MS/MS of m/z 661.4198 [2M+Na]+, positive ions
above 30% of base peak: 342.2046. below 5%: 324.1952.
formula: C19H29NO3
precursor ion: C38H58N2NaO6+
instrument: Bruker timsTOF Pro 2
collision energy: 60 eV
ccs: 252.0
